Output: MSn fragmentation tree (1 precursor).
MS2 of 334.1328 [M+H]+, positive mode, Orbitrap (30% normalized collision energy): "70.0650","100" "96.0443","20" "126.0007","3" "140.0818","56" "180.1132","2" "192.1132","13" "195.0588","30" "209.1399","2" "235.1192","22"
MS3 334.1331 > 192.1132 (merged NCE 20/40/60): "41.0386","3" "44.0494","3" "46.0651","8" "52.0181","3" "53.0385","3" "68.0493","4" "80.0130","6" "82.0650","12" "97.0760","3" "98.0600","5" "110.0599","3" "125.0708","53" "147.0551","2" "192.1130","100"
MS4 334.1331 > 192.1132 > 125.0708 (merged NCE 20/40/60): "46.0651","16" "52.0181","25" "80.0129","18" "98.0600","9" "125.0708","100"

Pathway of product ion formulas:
C15H20N5O2S+ -(C5H6N2OS)-> C10H14N3O+
Question: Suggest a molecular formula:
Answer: C15H19N5O2S
Question: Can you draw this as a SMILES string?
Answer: CN(C)c1ccc(OC2CCN(C(=O)Nc3cccs3)C2)nn1
